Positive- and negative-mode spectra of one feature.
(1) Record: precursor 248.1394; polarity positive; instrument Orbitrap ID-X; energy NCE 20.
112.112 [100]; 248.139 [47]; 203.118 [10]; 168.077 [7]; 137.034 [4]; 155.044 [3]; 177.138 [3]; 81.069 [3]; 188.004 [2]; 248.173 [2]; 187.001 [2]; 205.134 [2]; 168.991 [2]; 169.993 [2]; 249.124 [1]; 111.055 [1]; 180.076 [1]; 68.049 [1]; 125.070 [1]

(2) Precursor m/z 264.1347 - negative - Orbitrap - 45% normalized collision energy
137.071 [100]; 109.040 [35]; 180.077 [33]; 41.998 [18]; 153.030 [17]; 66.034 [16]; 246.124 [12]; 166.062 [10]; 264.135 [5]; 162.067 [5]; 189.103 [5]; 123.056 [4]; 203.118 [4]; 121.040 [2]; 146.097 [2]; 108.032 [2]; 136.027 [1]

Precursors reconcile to 265.1427 from 248.1394 as [M+H-H2O]+, 265.1420 from 264.1347 as [M-H]-.
{"formula": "C13H19N3O3", "fragments": "from the [M+H-H2O]+ precursor, 203.118 C12H15N2O+, 168.077 C7H10N3O2+, 137.034 C6H5N2O2+, 112.112 C7H14N+", "smiles": "CN(CC1(O)CCCC1)C(=O)c1cc(C(N)=O)c[nH]1"}
